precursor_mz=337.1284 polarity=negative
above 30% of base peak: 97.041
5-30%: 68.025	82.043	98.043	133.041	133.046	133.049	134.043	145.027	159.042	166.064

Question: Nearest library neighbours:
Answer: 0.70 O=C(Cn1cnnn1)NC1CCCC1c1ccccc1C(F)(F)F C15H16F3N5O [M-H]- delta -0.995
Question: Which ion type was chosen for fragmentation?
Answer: [M-H]-
Question: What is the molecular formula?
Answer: C16H17F3N4O
Question: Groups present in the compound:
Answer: amide, benzene ring, trifluoromethyl
Question: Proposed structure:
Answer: O=C(Cn1ccnn1)NC1CCCC1c1ccccc1C(F)(F)F
Question: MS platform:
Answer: Bruker timsTOF Pro 2
Question: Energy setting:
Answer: 60 eV
Question: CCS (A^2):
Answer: 174.4
